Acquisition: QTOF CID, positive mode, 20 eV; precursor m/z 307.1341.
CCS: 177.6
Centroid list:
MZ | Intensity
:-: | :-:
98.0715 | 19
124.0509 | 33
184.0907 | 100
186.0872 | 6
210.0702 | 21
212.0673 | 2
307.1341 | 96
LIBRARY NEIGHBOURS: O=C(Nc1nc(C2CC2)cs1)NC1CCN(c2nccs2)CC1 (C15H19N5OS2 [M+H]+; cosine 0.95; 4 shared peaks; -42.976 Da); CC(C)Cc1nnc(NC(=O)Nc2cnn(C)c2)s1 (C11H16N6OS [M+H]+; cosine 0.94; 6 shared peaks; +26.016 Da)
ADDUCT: [M+H]+
NEUTRAL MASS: 306.1263
CANDIDATE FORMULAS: C14H24Cl2N2O (+0.8 ppm), C7H17F3N6O4 (+1.6 ppm), C13H18N6OS (+1.8 ppm), C15H24F2S2 (-6.3 ppm); 39 CHNOPSFCl formulas within 10 ppm
FORMULA: C13H18N6OS
FRAGMENTS: 210.0702 C9H12N3OS+; 184.0907 C8H14N3S+; 124.0509 C5H6N3O+; 98.0715 C4H8N3+
SMILES: Cn1cc(NC(=O)Nc2nnc(CC3CCCC3)s2)cn1
